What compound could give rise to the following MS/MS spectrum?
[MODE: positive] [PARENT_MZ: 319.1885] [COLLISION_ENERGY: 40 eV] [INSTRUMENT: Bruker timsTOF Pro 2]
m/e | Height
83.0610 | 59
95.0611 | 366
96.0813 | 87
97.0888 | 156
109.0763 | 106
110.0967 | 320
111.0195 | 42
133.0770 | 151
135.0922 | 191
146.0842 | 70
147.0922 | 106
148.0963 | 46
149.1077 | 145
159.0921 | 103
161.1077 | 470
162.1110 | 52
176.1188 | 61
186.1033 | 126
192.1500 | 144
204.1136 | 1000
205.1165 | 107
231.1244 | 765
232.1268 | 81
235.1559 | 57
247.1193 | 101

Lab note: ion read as [M+H]+, so M = 319.1885 - 1.0073 = 318.1812 Da.
Neutral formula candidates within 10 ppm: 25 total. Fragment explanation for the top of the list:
C15H22N6O2 +2.5 ppm, 84%
C13H27N4O3P -2.7 ppm, 36%
C15H30N2OS2 +4.0 ppm, 34%
C10H23ClN10 +5.2 ppm, 45%
C10H20F2N10 -8.9 ppm, 42%
Fragment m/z 111.0195 (C4H3N2O2+) is derivable from C15H22N6O2 only; C10H23ClN10 lacks the atoms for it.
The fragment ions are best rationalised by C15H22N6O2 (delta +2.5 ppm, RDBE 8).
Sub-formulas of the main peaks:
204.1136 C11H14N3O+, loss of C4H9N3O
161.1077 C10H13N2+, loss of C5H10N4O2
135.0922 C8H11N2+, loss of C7H12N4O2
110.0967 C7H12N+, loss of C8H11N5O2
95.0611 C5H7N2+, loss of C10H16N4O2
Fragments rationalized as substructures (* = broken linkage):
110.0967 *CC1CCCN(C)C1*
95.0611 *C(*)c1ccnn1C
ID: Cc1nonc1C(=O)NCC1CCCN(C)C1c1ccnn1C  FORMULA: C15H22N6O2
